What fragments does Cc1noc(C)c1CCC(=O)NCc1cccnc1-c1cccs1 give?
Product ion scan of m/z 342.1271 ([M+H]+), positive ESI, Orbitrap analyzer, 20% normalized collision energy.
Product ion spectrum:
Large [30-100%]	342.1268
Medium [5-30%]	174.0372
Small [0-5%]	162.0373
